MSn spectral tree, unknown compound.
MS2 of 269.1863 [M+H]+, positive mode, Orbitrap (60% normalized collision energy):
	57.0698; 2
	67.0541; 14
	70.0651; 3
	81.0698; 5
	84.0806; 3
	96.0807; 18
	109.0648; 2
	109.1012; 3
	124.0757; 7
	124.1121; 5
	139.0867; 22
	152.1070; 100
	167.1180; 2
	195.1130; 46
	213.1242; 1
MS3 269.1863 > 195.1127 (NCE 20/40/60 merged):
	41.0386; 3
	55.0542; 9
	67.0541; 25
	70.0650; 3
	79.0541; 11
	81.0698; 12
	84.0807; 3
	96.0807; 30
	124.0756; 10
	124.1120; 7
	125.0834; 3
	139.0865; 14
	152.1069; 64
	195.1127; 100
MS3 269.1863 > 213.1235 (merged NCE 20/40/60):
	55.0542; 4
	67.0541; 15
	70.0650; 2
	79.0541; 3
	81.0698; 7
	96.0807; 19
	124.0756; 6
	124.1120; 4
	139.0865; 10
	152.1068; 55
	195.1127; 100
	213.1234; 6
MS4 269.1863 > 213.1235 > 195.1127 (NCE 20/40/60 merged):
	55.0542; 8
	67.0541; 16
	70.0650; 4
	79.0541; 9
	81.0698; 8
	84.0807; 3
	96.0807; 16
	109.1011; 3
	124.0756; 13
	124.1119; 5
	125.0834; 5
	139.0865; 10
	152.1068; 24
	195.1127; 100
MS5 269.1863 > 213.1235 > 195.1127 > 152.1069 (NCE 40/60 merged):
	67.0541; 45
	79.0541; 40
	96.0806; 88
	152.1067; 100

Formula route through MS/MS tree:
C14H25N2O3+ -(C4H10O)-> C10H15N2O2+
C14H25N2O3+ -(C4H8)-> C10H17N2O3+ -(H2O)-> C10H15N2O2+ -(CHNO)-> C9H14NO+
1. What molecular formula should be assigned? C14H24N2O3
2. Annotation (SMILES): CC(C)(C)OC(=O)N1CCC2(CCCNC2=O)CC1
